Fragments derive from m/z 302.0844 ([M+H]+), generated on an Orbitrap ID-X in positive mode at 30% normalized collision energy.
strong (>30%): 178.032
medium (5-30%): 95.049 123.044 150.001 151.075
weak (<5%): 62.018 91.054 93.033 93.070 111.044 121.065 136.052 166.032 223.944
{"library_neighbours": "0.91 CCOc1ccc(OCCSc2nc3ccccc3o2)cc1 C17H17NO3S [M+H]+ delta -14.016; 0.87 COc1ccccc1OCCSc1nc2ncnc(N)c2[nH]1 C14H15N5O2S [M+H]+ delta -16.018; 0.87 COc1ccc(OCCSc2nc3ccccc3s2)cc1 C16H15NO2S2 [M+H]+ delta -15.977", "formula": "C16H15NO3S", "fragments": "178.032 C9H8NOS+; 151.075 C9H11O2+; 150.001 C7H4NOS+; 123.044 C7H7O2+; 95.049 C6H7O+", "smiles": "COc1ccccc1OCCSc1nc2ccccc2o1"}
